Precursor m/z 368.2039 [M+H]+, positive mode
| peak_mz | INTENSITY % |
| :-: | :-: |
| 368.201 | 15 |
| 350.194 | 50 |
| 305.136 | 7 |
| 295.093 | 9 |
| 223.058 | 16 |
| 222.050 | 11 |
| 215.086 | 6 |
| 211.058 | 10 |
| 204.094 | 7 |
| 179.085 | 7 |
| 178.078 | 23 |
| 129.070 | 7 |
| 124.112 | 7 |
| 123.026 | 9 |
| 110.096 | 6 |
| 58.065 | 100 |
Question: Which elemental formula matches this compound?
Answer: C23H29NOS
Question: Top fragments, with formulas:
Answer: 350.194 C23H28NS+; 223.058 C15H11S+; 222.050 C15H10S+; 211.058 C14H11S+; 179.085 C14H11+; 178.078 C14H10+; 123.026 C7H7S+; 58.065 C3H8N+
Question: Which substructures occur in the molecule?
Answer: alcohol, tertiary amine, thioether, benzene ring
Question: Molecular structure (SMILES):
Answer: CN(C)CC1CCCCC1C1(O)c2ccccc2CSc2ccccc21
Question: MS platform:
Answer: Orbitrap ID-X
Question: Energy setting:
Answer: stepped or merged NCE 20/30/60
